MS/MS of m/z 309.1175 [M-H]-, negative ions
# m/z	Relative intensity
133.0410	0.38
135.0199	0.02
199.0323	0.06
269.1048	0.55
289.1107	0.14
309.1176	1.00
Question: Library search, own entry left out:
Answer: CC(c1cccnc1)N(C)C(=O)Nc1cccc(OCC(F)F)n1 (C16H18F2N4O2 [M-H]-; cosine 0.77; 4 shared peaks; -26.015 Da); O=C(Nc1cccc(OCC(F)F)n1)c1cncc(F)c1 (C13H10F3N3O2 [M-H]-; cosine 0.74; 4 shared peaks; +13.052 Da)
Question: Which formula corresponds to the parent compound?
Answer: C14H16F2N4O2
Question: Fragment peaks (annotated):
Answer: 289.1107 C14H14FN4O2-, 269.1048 C14H13N4O2-, 133.0410 C7H5N2O-
Question: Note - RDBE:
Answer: 8
Question: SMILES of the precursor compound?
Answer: N#CC1CCN(C(=O)Nc2cccc(OCC(F)F)n2)CC1
Question: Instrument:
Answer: Bruker timsTOF Pro 2
Question: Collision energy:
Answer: 20 eV
Question: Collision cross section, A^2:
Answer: 172.8
